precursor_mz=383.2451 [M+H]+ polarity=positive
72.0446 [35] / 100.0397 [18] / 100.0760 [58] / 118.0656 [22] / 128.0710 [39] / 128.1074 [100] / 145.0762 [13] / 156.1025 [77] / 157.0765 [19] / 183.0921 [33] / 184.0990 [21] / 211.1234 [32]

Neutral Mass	382.2369
Formula	C22H30N4O2
Fragments	156.1025 C8H14NO2+; 128.1074 C7H14NO+; 100.0760 C5H10NO+
Smiles	CCN(CC)C(=O)CCC(=O)N1CCCCC1c1nc(-c2ccccc2)c[nH]1
Instrument	Bruker timsTOF Pro 2
Collision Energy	60 eV
Ccs	194.3
